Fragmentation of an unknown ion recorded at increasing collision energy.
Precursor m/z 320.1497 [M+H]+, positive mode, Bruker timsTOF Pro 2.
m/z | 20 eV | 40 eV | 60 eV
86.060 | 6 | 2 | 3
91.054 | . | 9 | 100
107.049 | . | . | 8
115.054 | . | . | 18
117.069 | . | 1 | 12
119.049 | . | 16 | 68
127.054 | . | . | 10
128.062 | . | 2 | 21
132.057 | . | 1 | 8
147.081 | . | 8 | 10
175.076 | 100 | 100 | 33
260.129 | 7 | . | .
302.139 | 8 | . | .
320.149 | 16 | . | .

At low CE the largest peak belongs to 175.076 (C11H11O2+); by high CE, 91.054 (C7H7+) is largest.
Question: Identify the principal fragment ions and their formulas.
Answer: 175.076 C11H11O2+, 128.062 C10H8+, 119.049 C8H7O+, 117.069 C9H9+, 115.054 C9H7+, 91.054 C7H7+
Question: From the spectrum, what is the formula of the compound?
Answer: C17H21NO5
Question: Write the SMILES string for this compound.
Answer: c1ccc(C(=O)N2CCOCC2CC(=O)O)cc1C1CCOC1
